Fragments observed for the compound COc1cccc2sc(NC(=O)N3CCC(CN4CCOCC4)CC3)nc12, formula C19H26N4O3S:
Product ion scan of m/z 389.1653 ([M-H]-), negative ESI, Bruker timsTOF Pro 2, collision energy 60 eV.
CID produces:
190.992: 100, 162.998: 28, 139.009: 27, 164.004: 18, 138.003: 11, 135.986: 4, 150.001: 4
CCS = 207.5
